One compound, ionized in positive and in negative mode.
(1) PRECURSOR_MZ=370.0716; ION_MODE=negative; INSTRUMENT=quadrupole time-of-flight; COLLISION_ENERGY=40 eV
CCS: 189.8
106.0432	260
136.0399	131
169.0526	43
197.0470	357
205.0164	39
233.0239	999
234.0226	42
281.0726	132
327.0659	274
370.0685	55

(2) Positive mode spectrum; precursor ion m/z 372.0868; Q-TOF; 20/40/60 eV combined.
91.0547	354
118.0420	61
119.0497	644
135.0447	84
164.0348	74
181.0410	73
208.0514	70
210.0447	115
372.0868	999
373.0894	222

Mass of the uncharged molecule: 371.0789 from 370.0716 as [M-H]-, 371.0795 from 372.0868 as [M+H]+.
Molecular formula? C17H14ClN5O3
Top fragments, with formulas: from the [M-H]- precursor, 233.0239 C10H6ClN4O-; 197.0470 C10H5N4O-; 169.0526 C9H5N4-
What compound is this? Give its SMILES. Cc1nc(-c2ccc(NC(=O)c3cc([N+](=O)[O-])ccc3C)cc2Cl)n[nH]1
